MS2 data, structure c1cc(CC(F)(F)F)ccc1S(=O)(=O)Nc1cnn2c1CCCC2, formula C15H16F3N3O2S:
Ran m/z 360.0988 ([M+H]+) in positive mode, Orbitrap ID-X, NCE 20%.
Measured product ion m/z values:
136.0864 : 17 | 137.0943 : 10 | 360.0984 : 100
